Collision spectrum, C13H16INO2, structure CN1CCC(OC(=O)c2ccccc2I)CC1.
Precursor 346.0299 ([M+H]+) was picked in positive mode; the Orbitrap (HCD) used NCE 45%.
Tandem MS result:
high, > 30 %:
230.9299 98.0960 44.0493
mid, 5–30 %:
346.0294 114.0910 70.0648 55.0540
low, ≤ 5 %:
94.0409
